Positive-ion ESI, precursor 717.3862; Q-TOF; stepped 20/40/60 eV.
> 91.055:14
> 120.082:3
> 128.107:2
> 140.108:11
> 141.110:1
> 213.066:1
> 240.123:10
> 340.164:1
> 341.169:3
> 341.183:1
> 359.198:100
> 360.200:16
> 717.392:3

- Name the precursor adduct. [2M+H]+
- Elemental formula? C20H26N2O4
- Write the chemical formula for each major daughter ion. 359.198 C20H27N2O4+; 240.123 C12H18NO4+; 140.108 C8H14NO+; 120.082 C8H10N+; 91.055 C7H7+
- 2D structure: O=C(O)CCC1CCCN(C(=O)C2CC(=O)N(Cc3ccccc3)C2)C1
- Compound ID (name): 3-[1-(1-benzyl-5-oxopyrrolidine-3-carbonyl)piperidin-3-yl]propanoic acid
